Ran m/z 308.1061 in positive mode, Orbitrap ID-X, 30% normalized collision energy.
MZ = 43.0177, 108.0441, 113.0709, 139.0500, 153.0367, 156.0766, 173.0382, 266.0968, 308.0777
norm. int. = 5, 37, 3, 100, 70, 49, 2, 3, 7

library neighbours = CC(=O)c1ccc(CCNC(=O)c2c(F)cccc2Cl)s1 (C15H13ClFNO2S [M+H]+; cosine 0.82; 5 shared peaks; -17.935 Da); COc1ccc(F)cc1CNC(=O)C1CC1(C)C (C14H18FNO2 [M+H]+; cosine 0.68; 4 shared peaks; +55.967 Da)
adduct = [M+H]+
neutral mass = 307.0991
candidate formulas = C14H17N3O3S (-0.8 ppm), C9H20F3N3OS2 (-3.8 ppm), C11H18FN3O4S (-4.5 ppm); 26 CHNOPSFCl formulas within 5 ppm
formula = C14H17N3O3S
precursor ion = C14H18N3O3S+
rdbe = 8
name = N-(2-(5-acetylthiophen-2-yl)ethyl)-3-methoxy-1-methyl-1H-pyrazole-4-carboxamide
smiles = COc1nn(C)cc1C(=O)NCCc1ccc(C(C)=O)s1
